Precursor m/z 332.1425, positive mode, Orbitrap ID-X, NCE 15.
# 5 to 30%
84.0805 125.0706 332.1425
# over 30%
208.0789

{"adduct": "[M+H]+", "neutral_mass": "331.1354", "formula": "C17H21N3O2S", "precursor_ion": "C17H22N3O2S+", "rdbe": "9", "smiles": "Cc1cc(C)nc(OC2CCCN(C(=O)Cc3ccsc3)C2)n1"}
